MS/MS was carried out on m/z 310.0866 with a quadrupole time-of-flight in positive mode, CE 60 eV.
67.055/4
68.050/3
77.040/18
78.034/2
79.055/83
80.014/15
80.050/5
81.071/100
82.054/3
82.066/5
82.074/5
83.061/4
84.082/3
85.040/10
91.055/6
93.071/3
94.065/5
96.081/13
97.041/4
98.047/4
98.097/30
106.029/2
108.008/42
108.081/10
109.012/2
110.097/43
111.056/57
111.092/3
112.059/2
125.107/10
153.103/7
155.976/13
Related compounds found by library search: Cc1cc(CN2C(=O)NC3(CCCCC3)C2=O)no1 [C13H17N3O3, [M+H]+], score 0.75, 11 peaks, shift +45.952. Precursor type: [M+H]+. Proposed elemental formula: C13H15N3O4S. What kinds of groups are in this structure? lactam; nitrile; sulfonamide; piperazine; furan. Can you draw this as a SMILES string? N#Cc1ccc(S(=O)(=O)N2CC(=O)NC3CCCCC32)o1.
